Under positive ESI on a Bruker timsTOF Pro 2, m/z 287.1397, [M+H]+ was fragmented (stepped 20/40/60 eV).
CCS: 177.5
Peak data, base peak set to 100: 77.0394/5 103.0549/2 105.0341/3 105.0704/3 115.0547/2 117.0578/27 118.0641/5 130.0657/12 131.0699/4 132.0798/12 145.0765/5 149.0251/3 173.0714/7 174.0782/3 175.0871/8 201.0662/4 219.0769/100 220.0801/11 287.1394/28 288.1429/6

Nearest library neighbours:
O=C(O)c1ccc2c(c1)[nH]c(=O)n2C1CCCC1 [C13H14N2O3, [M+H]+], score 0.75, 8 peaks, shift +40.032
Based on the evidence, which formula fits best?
C16H18N2O3
Exercise: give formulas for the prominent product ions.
219.0769 C11H11N2O3+; 201.0662 C11H9N2O2+; 175.0871 C10H11N2O+; 173.0714 C10H9N2O+; 145.0765 C9H9N2+; 77.0394 C6H5+
Structure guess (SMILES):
Cc1c[nH]c(=O)n1-c1ccc(C(=O)OC2CCCC2)cc1
